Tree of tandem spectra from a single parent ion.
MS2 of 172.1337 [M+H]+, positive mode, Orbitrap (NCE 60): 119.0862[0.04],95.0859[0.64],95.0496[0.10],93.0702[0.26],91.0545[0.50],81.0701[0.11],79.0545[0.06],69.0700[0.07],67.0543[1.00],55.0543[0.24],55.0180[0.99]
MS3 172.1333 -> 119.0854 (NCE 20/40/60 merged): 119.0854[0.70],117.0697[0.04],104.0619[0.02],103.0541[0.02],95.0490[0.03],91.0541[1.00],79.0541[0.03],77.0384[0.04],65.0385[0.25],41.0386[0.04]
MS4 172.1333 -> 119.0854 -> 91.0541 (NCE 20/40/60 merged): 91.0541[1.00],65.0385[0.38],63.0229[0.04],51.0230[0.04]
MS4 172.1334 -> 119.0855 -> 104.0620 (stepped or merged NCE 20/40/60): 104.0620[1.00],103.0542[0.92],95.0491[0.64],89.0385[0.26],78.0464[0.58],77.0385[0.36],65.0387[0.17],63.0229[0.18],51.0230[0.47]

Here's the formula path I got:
C9H18NO2+ -(H7NO2)-> C9H11+ -(C2H4)-> C7H7+
C9H18NO2+ -(H7NO2)-> C9H11+ -(CH3)-> C8H8+
FORMULA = C9H17NO2
SMILES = NCC1(CC(=O)O)CCCCC1
NAME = gabapentin
